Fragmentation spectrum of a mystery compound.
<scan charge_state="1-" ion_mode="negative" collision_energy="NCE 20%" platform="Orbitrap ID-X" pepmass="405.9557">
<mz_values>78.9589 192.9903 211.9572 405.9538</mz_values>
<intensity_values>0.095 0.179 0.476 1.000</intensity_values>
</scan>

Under [M-H]-, neutral M equals 405.9557 + 1.0073 = 406.9630 Da.
Elemental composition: C10H11BrN5O6P, -0.1 ppm, RDBE 8.
Here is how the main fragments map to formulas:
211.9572 C5H3BrN5-, loss of C5H7O6P
192.9903 C5H6O6P-, loss of C5H4BrN5
78.9589 O3P-, loss of C10H10BrN5O3; metaphosphate
Putative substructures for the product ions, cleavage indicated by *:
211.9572 *n1c(Br)nc2c(N)ncnc21
192.9903 *C1OC2COP(=O)(O)OC2C1O
Conclusion: 8-Br-cAMP, C10H11BrN5O6P, O1C2C(COP1(=O)O)OC(n1c(Br)nc3c(N)ncnc31)C2O.
What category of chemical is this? Nucleosides, nucleotides, and analogues > Purine nucleotides > Cyclic purine nucleotides
